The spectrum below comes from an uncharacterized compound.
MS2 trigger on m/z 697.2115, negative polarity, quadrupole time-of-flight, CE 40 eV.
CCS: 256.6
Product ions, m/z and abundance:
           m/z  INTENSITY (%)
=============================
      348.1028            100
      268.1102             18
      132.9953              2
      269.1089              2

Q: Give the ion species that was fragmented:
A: [2M-H]-
Q: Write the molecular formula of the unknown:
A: C16H19N3O4S
Q: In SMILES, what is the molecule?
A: CCc1cc(=O)[nH]c(-c2cccc(NC(=O)CCS(C)(=O)=O)c2)n1
Q: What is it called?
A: N-[3-(4-ethyl-6-oxo-1,6-dihydropyrimidin-2-yl)phenyl]-3-methanesulfonylpropanamide
